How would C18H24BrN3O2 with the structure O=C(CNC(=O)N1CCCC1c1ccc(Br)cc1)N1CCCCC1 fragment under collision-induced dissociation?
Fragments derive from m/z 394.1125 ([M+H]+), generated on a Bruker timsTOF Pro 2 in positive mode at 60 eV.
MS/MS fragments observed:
> 130.0782;100 C10H10+
> 129.0703;44 C10H9+
> 86.0969;19 C5H12N+
> 115.0544;11 C9H7+
> 128.0619;5 C10H8+
> 169.0969;5 C8H13N2O2+
> 101.0351;4 C3H5N2O2+
CCS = 186.3
